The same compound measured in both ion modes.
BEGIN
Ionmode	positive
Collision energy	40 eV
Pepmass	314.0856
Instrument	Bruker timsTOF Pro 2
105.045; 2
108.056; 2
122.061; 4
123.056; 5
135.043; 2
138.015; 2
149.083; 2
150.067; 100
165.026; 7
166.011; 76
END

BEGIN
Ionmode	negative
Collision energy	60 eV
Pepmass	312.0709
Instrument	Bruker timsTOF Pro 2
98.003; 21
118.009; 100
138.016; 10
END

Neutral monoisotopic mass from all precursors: 313.0783 from 314.0856 as [M+H]+; 313.0782 from 312.0709 as [M-H]-.
formula: C15H9F2N5O
fragments: from the [M-H]- precursor, 138.016 C7H2F2N-, 118.009 C7HFN-, 98.003 C7N-
smiles: Cn1[nH]cc2c(=NC(=O)c3c(F)cc(C#N)cc3F)ccnc1-2
